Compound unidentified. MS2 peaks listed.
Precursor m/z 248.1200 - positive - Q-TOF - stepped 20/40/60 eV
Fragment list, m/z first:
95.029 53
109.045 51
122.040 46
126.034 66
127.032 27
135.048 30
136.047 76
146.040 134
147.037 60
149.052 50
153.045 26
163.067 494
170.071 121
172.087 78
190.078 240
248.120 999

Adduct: [M+H]+
Neutral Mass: 247.1121
Precursor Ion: C13H15FN3O+
Fragments: 190.078 C10H9FN3+, 172.087 C10H10N3+, 170.071 C10H8N3+
Formula: C13H14FN3O
Groups: aniline nitrogen; benzene ring; morpholine; pyrimidine; aryl fluoride
Smiles: CC1COCCN1c1ncnc2cccc(F)c12
